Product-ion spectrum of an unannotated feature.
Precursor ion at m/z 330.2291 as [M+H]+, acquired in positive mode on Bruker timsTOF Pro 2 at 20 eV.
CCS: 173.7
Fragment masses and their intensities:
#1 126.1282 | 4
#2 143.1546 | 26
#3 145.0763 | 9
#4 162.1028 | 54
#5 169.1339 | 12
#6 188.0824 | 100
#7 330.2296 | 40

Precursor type [M+H]+; M(neutral) = 330.2291 - 1.0073 = 329.2218 Da.
Q: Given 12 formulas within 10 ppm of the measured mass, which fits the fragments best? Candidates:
C10H29ClFN9 -0.1 ppm, 61%
C18H27N5O +0.8 ppm, 100%
C15H28FN5O2 -2.7 ppm, 20%
C16H32N3O2P -4.2 ppm, 20%
C17H32ClN3O -4.8 ppm, 20%
Scoring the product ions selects C18H27N5O (mass error +0.8 ppm, RDBE 8).
Going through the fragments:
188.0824 C10H10N3O+, loss of C8H18N2
169.1339 C9H17N2O+, loss of C9H11N3
162.1028 C9H12N3+, loss of C9H16N2O
145.0763 C9H9N2+, loss of C9H19N3O
143.1546 C8H19N2+, loss of C10H9N3O
It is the C18H27N5O compound drawn as CN1CCC(CCNC(=O)NCc2nc3ccccc3n2C)CC1.
